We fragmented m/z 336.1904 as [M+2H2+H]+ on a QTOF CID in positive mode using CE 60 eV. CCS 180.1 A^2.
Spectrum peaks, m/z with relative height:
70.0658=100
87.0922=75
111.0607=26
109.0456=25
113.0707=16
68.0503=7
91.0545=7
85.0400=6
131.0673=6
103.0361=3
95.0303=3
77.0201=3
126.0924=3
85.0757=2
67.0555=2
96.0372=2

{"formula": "C17H21N3O4", "groups": "carboxylic acid; amide; lactam; secondary amine; benzene ring; piperidine; piperazine", "smiles": "O=C(O)C1CCC(C(=O)N2CCN(c3ccccc3)C(=O)C2)CN1"}
